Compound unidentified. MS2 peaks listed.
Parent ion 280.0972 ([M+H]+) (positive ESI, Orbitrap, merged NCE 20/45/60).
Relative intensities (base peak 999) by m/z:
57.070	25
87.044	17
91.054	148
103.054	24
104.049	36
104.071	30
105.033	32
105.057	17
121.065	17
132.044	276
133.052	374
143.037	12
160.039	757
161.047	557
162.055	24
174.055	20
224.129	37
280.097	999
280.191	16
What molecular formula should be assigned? C17H13NO3. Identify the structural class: Carbonyl compounds. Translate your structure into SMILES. O=C(COc1cccc2c(=O)[nH]ccc12)c1ccccc1.
